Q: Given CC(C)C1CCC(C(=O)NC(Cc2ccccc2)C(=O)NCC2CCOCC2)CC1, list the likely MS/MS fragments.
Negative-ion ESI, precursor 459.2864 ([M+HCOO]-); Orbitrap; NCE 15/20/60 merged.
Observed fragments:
  41.998[91] (CNO-)
  44.998[520]
  131.049[62] (C9H7O-)
  146.060[279] (C9H8NO-)
  168.138[264] (C10H18NO-)
  244.132[341] (C15H18NO2-)
  363.133[61]
  413.279[999] (C25H37N2O3-)
